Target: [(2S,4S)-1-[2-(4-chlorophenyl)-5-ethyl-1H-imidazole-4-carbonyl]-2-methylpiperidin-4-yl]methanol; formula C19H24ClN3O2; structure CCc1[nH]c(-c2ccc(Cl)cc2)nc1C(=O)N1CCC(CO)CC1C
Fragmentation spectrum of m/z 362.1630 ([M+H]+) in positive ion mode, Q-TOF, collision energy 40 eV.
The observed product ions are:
130.1236 (5), 205.0539 (5), 233.0483 (100), 251.0593 (6)
